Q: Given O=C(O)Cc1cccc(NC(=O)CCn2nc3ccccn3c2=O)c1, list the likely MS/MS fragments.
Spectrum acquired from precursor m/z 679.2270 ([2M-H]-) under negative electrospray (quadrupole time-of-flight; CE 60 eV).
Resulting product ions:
- 30-100%: 134.036 160.076 295.121
- 5-30%: 118.065
- 0-5%: 239.119 267.114
CCS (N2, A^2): 237.3
